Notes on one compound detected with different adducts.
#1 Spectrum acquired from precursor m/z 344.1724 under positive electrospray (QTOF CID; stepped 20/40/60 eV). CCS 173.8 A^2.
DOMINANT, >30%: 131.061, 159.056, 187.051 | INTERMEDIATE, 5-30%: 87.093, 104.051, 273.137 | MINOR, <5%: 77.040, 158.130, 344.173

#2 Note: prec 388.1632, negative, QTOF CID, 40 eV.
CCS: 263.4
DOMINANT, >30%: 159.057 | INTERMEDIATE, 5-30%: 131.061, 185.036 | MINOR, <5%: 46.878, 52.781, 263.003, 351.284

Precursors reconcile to 343.1651 from 344.1724 as [M+H]+; 343.1650 from 388.1632 as [M+HCOO]-.
Formula	C17H21N5O3
Fragments	from the [M+H]+ precursor, 273.137 C14H17N4O2+, 187.051 C10H7N2O2+, 159.056 C9H7N2O+, 131.061 C8H7N2+, 87.093 C4H11N2+
Smiles	c1(=O)cnc2ccccc2n1CC(=O)N1CCN(C(=O)NCC)CC1
